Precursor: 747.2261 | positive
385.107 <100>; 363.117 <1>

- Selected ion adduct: [2M+Na]+
- Proposed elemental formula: C20H15FN4O2
- What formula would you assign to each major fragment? 385.107 C20H15FN4NaO2+
- Which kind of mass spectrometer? Bruker timsTOF Pro 2
- Energy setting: 40 eV
- CCS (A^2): 277.7
